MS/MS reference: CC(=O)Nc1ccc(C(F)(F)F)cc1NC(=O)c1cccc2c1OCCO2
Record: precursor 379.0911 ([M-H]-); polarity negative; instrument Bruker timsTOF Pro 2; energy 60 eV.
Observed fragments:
135.0455 13 C8H7O2-
161.0158 13
181.0219 100 C8H3F2N2O-
201.0290 31 C8H4F3N2O-
235.0493 12
237.0645 10
263.0438 14 C13H6F3N2O-
293.0562 16 C16H9N2O4-
